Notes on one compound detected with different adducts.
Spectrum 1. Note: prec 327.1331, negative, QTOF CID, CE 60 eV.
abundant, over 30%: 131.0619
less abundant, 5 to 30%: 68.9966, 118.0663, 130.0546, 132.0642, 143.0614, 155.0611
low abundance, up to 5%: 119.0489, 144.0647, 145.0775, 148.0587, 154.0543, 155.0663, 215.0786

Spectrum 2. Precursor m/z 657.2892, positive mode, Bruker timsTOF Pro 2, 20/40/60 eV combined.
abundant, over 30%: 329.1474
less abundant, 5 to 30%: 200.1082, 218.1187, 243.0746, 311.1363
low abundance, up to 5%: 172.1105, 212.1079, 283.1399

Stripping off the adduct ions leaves 328.1404 from 327.1331 as [M-H]-; 328.1410 from 657.2892 as [2M+H]+.
- Which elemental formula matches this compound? C16H19F3N2O2
- Fragment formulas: from the [2M+H]+ precursor, 329.1474 C16H20F3N2O2+; 311.1363 C16H18F3N2O+
- Best-matching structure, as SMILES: O=C(Nc1cccc2c1CN(CC(F)(F)F)C2)C1(O)CCCC1
